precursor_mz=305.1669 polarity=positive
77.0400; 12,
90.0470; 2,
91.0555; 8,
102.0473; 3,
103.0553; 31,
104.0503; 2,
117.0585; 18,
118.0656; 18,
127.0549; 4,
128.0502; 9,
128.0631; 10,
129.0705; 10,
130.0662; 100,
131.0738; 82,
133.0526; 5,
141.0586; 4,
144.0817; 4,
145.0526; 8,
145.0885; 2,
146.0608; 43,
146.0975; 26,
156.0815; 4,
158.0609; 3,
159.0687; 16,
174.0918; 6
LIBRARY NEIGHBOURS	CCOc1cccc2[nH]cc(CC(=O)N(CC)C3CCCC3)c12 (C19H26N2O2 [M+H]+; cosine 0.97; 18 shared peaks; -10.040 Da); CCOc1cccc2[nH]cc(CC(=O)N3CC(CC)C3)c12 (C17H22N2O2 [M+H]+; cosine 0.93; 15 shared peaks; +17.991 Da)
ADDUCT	[M+H]+
NEUTRAL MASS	304.1587
FORMULA	C17H21FN2O2
RDBE	8
SMILES	CCOc1cccc2[nH]cc(CC(=O)NCC3(CF)CC3)c12
NAME	2-(4-ethoxy-1H-indol-3-yl)-N-{[1-(fluoromethyl)cyclopropyl]methyl}acetamide
INSTRUMENT	Bruker timsTOF Pro 2
COLLISION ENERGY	60 eV
CCS	172.8
